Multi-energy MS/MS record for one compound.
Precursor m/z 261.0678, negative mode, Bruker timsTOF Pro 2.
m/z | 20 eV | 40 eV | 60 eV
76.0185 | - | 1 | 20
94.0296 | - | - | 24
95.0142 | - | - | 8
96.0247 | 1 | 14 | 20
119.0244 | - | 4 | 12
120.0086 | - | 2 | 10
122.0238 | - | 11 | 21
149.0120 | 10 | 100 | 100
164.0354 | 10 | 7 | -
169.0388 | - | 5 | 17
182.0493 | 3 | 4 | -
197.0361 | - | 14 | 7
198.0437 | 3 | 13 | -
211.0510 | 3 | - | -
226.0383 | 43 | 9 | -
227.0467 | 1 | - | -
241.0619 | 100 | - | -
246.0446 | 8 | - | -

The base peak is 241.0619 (C13H9N2O3-) when the collision energy is low and 149.0120 (C7H3NO3-) when it is high.
adduct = [M-H]-
fragments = 241.0619 C13H9N2O3-, 226.0383 C12H6N2O3-, 198.0437 C11H6N2O2-, 197.0361 C11H5N2O2-, 164.0354 C8H6NO3-, 149.0120 C7H3NO3-, 122.0238 C6H4NO2-, 120.0086 C6H2NO2-
formula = C13H11FN2O3
smiles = COc1ccc(O)c(NC(=O)c2ccncc2F)c1
